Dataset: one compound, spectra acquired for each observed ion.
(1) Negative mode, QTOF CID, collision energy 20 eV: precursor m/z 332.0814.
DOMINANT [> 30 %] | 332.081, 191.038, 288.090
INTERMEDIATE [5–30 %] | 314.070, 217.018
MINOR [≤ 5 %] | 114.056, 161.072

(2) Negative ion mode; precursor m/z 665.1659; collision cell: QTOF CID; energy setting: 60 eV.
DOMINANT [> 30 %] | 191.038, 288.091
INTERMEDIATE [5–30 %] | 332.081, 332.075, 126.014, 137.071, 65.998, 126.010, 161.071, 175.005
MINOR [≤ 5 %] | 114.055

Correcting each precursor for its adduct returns 333.0887 from 332.0814 as [M-H]-, 333.0866 from 665.1659 as [2M-H]-.
{"formula": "C16H16ClN3O3", "fragments": "from the [2M-H]- precursor, 332.081 C16H15ClN3O3-, 288.091 C15H15ClN3O-, 191.038 C10H8ClN2-, 161.071 C9H9N2O-, 65.998 C3NO-", "smiles": "Cc1c(C(=O)N2CCCC2C(=O)O)cnn1-c1cccc(Cl)c1"}
